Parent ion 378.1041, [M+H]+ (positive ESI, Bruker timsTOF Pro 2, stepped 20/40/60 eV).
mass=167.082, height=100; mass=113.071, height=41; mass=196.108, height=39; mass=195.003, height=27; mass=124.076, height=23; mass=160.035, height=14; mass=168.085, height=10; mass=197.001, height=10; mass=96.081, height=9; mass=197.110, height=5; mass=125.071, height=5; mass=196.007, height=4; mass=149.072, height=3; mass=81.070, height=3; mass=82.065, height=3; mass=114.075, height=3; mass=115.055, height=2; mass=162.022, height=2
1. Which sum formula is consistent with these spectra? C18H20ClN3O2S
2. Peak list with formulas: 196.108 C9H14N3O2+, 195.003 C10H8ClS+, 167.082 C8H11N2O2+, 124.076 C7H10NO+, 113.071 C5H9N2O+
3. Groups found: lactam; urea; benzene ring; pyrrolidine; thiophene; aryl chloride
4. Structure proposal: Cc1c(CNC(=O)N2CCC3(CNC(=O)C3)C2)sc2ccc(Cl)cc12
